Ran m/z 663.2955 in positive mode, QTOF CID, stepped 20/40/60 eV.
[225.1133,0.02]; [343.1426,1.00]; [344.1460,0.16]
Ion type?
[2M+Na]+
Monoisotopic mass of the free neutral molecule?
320.1525
Identify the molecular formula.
C20H20N2O2
rdbe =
12
